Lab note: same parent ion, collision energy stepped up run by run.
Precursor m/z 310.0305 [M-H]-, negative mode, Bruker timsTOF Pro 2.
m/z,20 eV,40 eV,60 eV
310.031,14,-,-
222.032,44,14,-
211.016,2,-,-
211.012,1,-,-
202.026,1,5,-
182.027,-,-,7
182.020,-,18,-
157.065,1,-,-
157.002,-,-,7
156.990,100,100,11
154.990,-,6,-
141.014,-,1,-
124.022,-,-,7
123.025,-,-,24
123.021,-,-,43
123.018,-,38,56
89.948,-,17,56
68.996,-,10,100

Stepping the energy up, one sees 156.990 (C5H5N2S2-) lose its lead to 68.996 (CF3-).
Q: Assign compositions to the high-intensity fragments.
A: 156.990 C5H5N2S2-, 68.996 CF3-
Q: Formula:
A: C10H12F3N3OS2
Q: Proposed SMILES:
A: CC(Sc1nnc(C2CC2)s1)C(=O)NCC(F)(F)F
